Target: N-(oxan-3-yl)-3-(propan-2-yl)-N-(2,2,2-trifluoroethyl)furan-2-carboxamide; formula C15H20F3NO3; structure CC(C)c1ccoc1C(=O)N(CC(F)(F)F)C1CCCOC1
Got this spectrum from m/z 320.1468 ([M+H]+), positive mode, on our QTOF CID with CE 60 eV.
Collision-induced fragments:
77.0398 30
79.0555 36
81.0343 11
81.0711 24
91.0549 80
95.0501 14
106.0668 14
109.0293 100
109.0660 28
119.0496 17
120.0454 22
121.0287 10
123.0450 10
134.0604 17
137.0606 25
202.0483 17
CCS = 165.9
